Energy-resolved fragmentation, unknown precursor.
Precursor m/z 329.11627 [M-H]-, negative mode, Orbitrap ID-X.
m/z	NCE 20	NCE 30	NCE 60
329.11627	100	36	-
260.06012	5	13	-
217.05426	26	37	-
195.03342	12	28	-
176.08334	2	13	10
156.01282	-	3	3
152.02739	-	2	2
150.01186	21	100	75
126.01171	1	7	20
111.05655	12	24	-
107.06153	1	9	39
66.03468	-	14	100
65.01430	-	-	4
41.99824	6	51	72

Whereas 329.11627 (C17H18ClN4O-) is the most intense fragment under gentle conditions, 66.03468 (C4H4N-) prevails under harsh ones.
Fragments	260.06012 C13H11ClN3O-, 195.03342 C9H8ClN2O-, 176.08334 C9H10N3O-, 150.01186 C8H5ClN-, 126.01171 C6H5ClN-, 111.05655 C5H7N2O-, 107.06153 C6H7N2-, 66.03468 C4H4N-
Formula	C17H19ClN4O
Name	1-(4-CHLOROPHENYL)-4-(3-CYCLOPROPYL-1H-PYRAZOLE-5-CARBONYL)PIPERAZINE
Smiles	O=C(c1cc(C2CC2)[nH]n1)N1CCN(c2ccc(Cl)cc2)CC1
